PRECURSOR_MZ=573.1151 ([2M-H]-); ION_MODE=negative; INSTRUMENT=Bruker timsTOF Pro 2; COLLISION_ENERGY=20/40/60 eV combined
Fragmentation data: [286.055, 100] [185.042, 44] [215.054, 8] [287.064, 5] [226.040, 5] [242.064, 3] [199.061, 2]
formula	C15H13NO3S
fragments	286.055 C15H12NO3S-, 215.054 C13H11OS-
rdbe	10
smiles	O=C(O)CNC(=O)c1cc2c(s1)-c1ccccc1CC2
name	2-({4H,5H-naphtho[1,2-b]thiophen-2-yl}formamido)acetic acid
